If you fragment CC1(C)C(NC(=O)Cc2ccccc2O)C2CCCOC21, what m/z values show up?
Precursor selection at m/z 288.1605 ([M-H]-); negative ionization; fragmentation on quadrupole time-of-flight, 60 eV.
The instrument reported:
> 77.040, 0.06 [C6H5-]
> 105.035, 0.02 [C7H5O-]
> 106.043, 0.24 [C7H6O-]
> 107.050, 1.00 [C7H7O-]
> 133.030, 0.14 [C8H5O2-]
